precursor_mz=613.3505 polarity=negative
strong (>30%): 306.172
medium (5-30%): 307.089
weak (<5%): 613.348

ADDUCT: [2M-H]-
FORMULA: C17H25NO4
GROUPS: carboxylic acid, amide, alcohol, piperidine
SMILES: C12CC3CC(C1)CC(C(=O)N1CCC(O)(C(=O)O)CC1)(C3)C2
NAME: 1-(adamantane-1-carbonyl)-4-hydroxypiperidine-4-carboxylic acid
INSTRUMENT: Bruker timsTOF Pro 2
COLLISION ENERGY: 20/40/60 eV combined
CCS: 255.2
